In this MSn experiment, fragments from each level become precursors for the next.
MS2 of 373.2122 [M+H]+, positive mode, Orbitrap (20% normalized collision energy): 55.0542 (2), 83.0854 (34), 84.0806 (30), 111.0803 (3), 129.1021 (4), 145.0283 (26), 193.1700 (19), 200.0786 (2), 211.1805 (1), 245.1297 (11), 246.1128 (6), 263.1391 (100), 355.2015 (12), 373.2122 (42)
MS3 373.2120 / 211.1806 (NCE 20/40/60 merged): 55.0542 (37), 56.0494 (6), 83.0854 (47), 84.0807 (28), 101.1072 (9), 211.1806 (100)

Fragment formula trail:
C21H29N2O4+, minus C9H6O3 gives C12H23N2O+
1. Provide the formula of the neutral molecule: C21H28N2O4
2. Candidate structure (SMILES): O=C(O)c1ccc(CC(=O)N2CCC(NC(=O)C3CCCCC3)CC2)cc1
